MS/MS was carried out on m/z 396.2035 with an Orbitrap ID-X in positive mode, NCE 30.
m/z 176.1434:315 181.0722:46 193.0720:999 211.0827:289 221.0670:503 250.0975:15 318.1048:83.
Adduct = [M+H]+
Candidate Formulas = C16H28F3N5OS (-1.1 ppm), C21H25N5O3 (+1.2 ppm), C18H32ClF2N3S (-2.9 ppm), C13H29N7O5S (+2.9 ppm), C15H27F2N5O5 (-4.6 ppm); 32 CHNOPSFCl formulas within 5 ppm
Formula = C21H25N5O3
Precursor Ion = C21H26N5O3+
Smiles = Cn1cnc2c1c(=O)n(CC(=O)N1CCCCC1Cc1ccccc1)c(=O)n2C
